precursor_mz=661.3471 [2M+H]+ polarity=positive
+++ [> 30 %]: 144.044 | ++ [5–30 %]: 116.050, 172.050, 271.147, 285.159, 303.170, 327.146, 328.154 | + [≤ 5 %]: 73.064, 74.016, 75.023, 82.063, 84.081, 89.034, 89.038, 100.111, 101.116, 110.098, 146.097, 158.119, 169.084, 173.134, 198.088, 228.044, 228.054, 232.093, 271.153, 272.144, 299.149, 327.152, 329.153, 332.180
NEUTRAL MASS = 330.1692
FORMULA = C17H22N4O3
FRAGMENTS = 144.044 C9H6NO+, 116.050 C8H6N+
SMILES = COCC1CN(C(=O)c2cccc(-n3ccnn3)c2)CC(C)(C)O1
NAME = 6-(methoxymethyl)-2,2-dimethyl-4-[3-(1H-1,2,3-triazol-1-yl)benzoyl]morpholine
INSTRUMENT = Bruker timsTOF Pro 2
COLLISION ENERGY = 60 eV
CCS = 256.7
